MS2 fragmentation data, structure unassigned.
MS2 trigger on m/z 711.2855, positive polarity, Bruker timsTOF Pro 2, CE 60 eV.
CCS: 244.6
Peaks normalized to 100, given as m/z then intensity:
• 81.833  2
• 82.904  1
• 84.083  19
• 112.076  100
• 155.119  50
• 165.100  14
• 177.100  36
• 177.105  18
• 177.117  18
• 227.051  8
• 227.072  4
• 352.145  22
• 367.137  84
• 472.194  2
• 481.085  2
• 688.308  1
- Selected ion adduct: [2M+Na]+
- Which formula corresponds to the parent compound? C17H20N4O4
- Which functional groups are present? lactam; tertiary amine; benzene ring
- Putative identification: 1-[2-({[3-(1,3-dioxaindan-5-yl)-1,2,4-oxadiazol-5-yl]methyl}(methyl)amino)ethyl]pyrrolidin-2-one
- What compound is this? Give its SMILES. CN(CCN1CCCC1=O)Cc1nc(-c2ccc3c(c2)OCO3)no1
